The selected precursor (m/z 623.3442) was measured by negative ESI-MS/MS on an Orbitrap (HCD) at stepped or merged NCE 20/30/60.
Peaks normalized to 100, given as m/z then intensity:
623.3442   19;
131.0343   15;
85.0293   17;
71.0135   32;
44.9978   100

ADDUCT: [M+HCOO]-
FORMULA: C32H50O9
SMILES: CC1CCC2(OC1)OC1CC3C4CC=C5CC(O)CC(OC6OCC(O)C(O)C6O)C5(C)C4CCC3(C)C1(O)C2C
